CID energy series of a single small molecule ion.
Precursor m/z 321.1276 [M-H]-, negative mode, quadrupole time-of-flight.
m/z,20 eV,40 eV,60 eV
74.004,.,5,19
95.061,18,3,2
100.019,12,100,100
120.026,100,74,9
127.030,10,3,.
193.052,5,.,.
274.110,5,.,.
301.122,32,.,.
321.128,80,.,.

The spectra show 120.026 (C7H3FN-) as the strongest signal at low energy, with 100.019 (C7H2N-) taking its place at high energy.
{"fragments": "301.122 C17H13N6-, 127.030 C8H3N2-, 120.026 C7H3FN-, 100.019 C7H2N-, 95.061 C5H7N2-", "formula": "C17H15FN6", "smiles": "n1c(NCc2ccc(C#N)cc2F)cncc1-n1nc(C)cc1C"}
